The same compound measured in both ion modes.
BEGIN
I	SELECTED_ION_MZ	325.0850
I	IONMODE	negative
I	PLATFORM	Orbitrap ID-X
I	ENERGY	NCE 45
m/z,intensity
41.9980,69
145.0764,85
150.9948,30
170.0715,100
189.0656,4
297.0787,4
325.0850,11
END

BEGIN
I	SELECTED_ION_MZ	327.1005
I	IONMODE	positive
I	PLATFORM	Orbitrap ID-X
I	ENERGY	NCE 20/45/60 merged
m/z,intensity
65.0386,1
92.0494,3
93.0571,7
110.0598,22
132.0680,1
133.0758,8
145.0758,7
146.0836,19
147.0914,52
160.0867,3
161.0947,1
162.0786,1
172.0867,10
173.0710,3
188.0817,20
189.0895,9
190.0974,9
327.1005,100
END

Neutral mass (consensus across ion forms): 326.0923 from 325.0850 as [M-H]-; 326.0932 from 327.1005 as [M+H]+
Q: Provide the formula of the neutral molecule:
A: C17H15ClN4O
Q: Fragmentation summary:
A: from the [M-H]- precursor, 170.0715 C10H8N3-; 145.0764 C9H9N2-; 41.9980 CNO-
Q: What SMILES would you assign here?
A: Cc1ccc2nc(C)c(C(=O)NN=Cc3cccc(Cl)c3)n2c1
